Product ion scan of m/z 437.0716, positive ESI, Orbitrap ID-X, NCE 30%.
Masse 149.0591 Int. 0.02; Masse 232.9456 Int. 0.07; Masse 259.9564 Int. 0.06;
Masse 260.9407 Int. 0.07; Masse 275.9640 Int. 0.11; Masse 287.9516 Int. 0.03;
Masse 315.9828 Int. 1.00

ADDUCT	[M+H]+
NEUTRAL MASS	436.0648
FORMULA	C19H21IN2O2
SMILES	CCOc1cc(CNCCc2ccccc2)cc(I)c1OCC#N
NAME	(2-ethoxy-6-iodo-4-{[(2-phenylethyl)amino]methyl}phenoxy)acetonitrile
